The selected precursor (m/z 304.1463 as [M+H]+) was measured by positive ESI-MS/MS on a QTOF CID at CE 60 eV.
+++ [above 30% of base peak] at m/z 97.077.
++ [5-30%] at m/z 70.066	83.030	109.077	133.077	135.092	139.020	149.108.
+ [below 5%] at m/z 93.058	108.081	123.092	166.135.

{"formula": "C16H18FN3O2", "name": "2-[2-(1,5-dimethyl-1H-pyrazol-4-yl)pyrrolidine-1-carbonyl]-3-fluorophenol", "smiles": "Cc1c(C2CCCN2C(=O)c2c(O)cccc2F)cnn1C"}
